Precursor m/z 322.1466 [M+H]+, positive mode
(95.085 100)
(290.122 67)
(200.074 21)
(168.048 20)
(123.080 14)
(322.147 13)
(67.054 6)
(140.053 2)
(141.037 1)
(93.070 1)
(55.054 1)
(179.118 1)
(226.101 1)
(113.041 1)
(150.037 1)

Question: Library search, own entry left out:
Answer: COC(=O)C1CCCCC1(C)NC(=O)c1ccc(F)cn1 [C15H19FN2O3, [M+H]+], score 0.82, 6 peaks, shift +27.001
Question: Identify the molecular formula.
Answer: C17H23NO3S
Question: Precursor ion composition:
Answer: C17H24NO3S+
Question: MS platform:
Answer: Orbitrap ID-X
Question: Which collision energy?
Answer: stepped or merged NCE 15/20/60
